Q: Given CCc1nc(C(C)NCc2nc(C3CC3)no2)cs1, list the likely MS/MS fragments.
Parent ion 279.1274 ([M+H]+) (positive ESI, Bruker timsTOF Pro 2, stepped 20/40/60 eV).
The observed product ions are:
5–30 %: m/z 85.0110, 125.0297, 142.0496
> 30 %: m/z 140.0534
CCS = 161.3
